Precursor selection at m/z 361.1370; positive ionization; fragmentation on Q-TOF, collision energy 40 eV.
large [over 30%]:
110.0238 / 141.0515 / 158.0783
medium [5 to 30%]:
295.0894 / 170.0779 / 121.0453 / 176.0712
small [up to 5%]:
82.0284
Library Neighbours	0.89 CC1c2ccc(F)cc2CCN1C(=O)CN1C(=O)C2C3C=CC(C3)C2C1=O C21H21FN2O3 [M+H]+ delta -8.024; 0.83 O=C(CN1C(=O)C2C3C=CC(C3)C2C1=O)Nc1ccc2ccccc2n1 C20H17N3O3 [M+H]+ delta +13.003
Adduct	[M+H]+
Candidate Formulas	C12H24ClF2N4O2P (+1.0 ppm), C13H29ClN2O3S2 (-3.0 ppm), C19H18F2N2O3 (+3.3 ppm), C14H18F6N2O2 (+6.9 ppm), C14H27ClFO5P (+7.9 ppm); 97 CHNOPSFCl formulas within 10 ppm
Formula	C19H18F2N2O3
Smiles	O=C(CN1C(=O)C2C3C=CC(C3)C2C1=O)NCCc1c(F)cccc1F
